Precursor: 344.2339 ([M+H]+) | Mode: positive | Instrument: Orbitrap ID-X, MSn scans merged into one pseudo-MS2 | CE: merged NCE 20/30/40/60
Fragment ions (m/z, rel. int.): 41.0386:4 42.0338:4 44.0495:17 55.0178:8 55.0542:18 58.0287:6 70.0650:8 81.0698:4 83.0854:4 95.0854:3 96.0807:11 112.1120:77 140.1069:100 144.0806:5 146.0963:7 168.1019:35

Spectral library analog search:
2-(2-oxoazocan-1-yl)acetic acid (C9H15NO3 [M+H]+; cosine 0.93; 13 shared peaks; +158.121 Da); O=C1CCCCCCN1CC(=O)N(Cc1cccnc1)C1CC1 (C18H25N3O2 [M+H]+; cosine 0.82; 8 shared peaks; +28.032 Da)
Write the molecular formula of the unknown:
C20H29N3O2
Lost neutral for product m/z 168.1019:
C11H16N2
Give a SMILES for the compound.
O=C1CCCCCCN1CC(=O)N1CCCCCC1c1ccncc1
